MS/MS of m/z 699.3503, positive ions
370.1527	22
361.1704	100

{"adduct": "[2M+Na]+", "formula": "C18H24F2N2O2", "instrument": "Bruker timsTOF Pro 2", "collision_energy": "40 eV", "ccs": "262.0"}
